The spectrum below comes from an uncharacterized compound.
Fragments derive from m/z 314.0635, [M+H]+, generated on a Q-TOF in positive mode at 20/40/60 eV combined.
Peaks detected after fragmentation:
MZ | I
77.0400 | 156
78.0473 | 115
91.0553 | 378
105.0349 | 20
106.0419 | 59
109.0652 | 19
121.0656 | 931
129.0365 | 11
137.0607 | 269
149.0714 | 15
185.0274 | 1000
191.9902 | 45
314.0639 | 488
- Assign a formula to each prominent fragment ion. 185.0274 C8H9O3S+; 121.0656 C8H9O+; 91.0553 C7H7+; 78.0473 C6H6+; 77.0400 C6H5+
- Give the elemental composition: C12H15N3O3S2
- Give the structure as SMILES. CCc1nnc(NS(=O)(=O)c2ccc(OC)cc2C)s1
